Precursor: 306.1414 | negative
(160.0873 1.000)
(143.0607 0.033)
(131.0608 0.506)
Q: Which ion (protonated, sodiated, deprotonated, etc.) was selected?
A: [M-H]-
Q: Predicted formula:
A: C16H19F2N3O
Q: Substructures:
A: amide, benzene ring, imidazole
Q: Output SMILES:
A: O=C(NCCc1nc2ccccc2[nH]1)C1CCCC(F)(F)C1
Q: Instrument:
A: Orbitrap ID-X
Q: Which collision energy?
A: NCE 45
